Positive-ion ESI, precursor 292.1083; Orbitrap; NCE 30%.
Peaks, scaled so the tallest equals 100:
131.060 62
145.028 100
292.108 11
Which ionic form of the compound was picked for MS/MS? [M+H]+
Empirical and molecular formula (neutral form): C17H13N3O2
Proposed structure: O=C(NCc1nc2ccccc2[nH]1)c1coc2ccccc12
